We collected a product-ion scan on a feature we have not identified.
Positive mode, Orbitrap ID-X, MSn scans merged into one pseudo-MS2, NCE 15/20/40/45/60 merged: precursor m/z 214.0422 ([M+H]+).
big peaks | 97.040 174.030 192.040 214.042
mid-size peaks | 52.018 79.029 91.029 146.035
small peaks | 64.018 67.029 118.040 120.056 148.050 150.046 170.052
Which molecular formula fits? C8H5F2N3O2
Annotated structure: O=C(O)c1c(C(F)F)nc2cnccn12
Q: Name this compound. 2-(difluoromethyl)imidazo[1,2-a]pyrazine-3-carboxylic acid
